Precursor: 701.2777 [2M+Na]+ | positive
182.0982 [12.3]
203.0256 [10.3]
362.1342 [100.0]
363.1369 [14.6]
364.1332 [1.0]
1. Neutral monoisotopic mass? 339.1439
2. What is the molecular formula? C16H25N3OS2
3. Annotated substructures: urea, thioether, thiazole
4. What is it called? 1-[(2-cyclopropyl-1,3-thiazol-4-yl)methyl]-3-[3-(ethylsulfanyl)cyclopentyl]-3-methylurea
5. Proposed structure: CCSC1CCC(N(C)C(=O)NCc2csc(C3CC3)n2)C1
6. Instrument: Bruker timsTOF Pro 2
7. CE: 60 eV
8. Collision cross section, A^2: 256.7
